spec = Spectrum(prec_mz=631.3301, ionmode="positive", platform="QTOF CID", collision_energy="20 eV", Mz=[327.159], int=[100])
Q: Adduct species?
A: [2M+Na]+
Q: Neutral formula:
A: C16H21FN4O
Q: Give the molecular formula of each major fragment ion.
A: 327.159 C16H21FN4NaO+
